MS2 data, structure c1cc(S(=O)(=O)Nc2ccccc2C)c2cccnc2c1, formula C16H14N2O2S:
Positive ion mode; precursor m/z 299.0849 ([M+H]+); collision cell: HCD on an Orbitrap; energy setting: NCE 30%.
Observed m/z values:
Ion m/z;rel_int
105.057;16
107.073;82
129.057;100
161.047;3
299.085;32
